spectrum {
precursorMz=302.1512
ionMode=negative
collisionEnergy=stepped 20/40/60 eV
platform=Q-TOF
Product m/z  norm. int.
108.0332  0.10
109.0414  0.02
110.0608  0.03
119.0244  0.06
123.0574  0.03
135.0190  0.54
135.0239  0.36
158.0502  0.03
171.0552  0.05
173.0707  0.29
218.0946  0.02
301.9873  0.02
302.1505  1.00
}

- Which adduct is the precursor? [M-H]-
- Neutral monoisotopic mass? 303.1583
- Molecular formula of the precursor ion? C16H20N3O3-
- Interpreted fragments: 173.0707 C10H9N2O-, 171.0552 C10H7N2O-, 135.0190 C6H3N2O2-, 123.0574 C6H7N2O-, 119.0244 C6H3N2O-, 110.0608 C6H8NO-, 108.0332 C5H4N2O-
- Identify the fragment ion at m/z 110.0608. C6H8NO-
- Product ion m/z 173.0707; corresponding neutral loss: C6H11NO2
- Formula: C16H21N3O3
- Sum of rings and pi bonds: 8
- Functional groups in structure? amide; methoxy; pyridine; piperidine
- Suggested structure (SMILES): N1(C(=O)C2CC2)CCCC(C(=O)Nc2cnccc2OC)C1
